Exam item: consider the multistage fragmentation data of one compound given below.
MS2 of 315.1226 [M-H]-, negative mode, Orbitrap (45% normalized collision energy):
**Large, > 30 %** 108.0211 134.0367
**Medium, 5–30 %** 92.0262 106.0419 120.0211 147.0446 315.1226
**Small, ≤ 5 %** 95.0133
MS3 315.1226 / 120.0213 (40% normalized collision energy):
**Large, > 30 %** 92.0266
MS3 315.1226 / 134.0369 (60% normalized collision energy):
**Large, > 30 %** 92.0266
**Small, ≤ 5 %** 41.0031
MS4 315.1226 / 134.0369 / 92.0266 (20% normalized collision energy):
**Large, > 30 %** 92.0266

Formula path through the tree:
C18H19O5-, minus C11H15O3 gives C7H4O2-
C18H19O5-, minus C10H13O3 gives C8H6O2-, minus C2H2O gives C6H4O-
What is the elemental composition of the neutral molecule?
C18H20O5
Assigned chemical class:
Phenylpropanoids and polyketides > Linear 1,3-diarylpropanoids > Chalcones and dihydrochalcones
Structure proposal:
COc1cc(OC)c(CCC(=O)c2ccc(O)cc2)c(OC)c1
Can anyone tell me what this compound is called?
Loureirin B
